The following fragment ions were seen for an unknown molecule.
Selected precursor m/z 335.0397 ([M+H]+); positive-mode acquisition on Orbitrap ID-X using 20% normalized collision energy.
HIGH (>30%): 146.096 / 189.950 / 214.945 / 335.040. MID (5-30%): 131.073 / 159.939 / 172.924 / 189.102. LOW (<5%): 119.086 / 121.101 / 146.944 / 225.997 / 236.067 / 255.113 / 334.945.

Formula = C15H15BrN2O2
Smiles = Cc1cc(C)c(C=NNC(=O)c2ccc(Br)o2)c(C)c1
